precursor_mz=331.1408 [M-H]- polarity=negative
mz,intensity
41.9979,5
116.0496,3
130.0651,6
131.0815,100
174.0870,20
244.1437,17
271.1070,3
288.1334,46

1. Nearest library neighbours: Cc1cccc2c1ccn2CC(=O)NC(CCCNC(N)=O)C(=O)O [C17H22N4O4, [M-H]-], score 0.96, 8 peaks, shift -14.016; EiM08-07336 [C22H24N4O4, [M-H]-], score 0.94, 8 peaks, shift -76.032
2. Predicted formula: C16H20N4O4
3. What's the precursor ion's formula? C16H19N4O4-
4. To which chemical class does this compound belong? Carboxylic acids and derivatives / Amino acids, peptides, and analogues
5. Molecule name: EiM08-11096
6. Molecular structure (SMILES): NC(=O)NCCCC(NC(=O)Cn1ccc2ccccc21)C(=O)O
7. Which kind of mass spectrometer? Orbitrap ID-X
8. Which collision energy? NCE 30%
